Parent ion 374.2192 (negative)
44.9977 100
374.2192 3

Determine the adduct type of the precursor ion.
[M+HCOO]-
Identify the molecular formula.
C18H27N5O
Which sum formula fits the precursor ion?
C19H28N5O3-
Compute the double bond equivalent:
8
Elucidated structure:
O=C(NC1CCCC12CC2)N1CC(Cn2cnnc2)C2(CCC2)C1
Which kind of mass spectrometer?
Orbitrap ID-X
Collision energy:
NCE 15/20/60 merged
